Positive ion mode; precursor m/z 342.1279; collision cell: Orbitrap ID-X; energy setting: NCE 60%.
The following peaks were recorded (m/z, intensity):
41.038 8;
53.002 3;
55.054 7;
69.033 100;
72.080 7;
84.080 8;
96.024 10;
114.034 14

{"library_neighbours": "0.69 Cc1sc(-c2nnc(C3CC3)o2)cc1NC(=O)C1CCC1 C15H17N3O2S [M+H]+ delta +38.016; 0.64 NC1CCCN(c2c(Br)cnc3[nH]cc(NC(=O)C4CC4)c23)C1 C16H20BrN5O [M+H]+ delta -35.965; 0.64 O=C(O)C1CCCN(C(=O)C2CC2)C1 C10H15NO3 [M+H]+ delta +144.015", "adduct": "[M+H]+", "candidate_formulas": "C14H22ClF2NO4 (+0.2 ppm), C15H20FN3O3S (-0.9 ppm), C15H17F6NO (-2.4 ppm), C10H20F5N3O2S (+2.9 ppm), C13H20ClN7S (+4.9 ppm); 32 CHNOPSFCl formulas within 5 ppm", "formula": "C15H20FN3O3S", "fragments": "96.024 C5H3FN+, 69.033 C4H5O+, 41.038 C3H5+", "smiles": "CC1(C)CN(C(=O)C2CC2)CCN1S(=O)(=O)c1cncc(F)c1", "name": "4-cyclopropanecarbonyl-1-[(5-fluoropyridin-3-yl)sulfonyl]-2,2-dimethylpiperazine"}
